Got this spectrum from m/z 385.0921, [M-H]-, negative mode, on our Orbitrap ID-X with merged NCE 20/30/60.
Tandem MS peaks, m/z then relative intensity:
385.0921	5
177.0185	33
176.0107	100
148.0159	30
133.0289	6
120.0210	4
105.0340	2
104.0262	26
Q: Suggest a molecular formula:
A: C20H18O8
Q: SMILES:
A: COc1cc(C2Oc3cc4oc(=O)ccc4cc3OC2CO)cc(OC)c1O
Q: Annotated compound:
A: Moluccanin
